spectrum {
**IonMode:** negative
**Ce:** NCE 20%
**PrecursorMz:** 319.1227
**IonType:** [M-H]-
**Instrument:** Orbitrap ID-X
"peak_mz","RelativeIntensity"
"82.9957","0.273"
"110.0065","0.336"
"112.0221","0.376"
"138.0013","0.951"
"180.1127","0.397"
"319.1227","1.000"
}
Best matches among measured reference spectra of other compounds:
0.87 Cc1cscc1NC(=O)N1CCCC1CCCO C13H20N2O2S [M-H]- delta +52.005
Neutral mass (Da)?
320.1307
Identify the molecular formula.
C15H20N4O2S
Which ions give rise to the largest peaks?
180.1127 C9H14N3O-, 138.0013 C6H4NOS-, 112.0221 C5H6NS-, 110.0065 C5H4NS-, 82.9957 C4H3S-
Structure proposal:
O=C(NCc1cccs1)Nc1cnn(CC2CCCCO2)c1
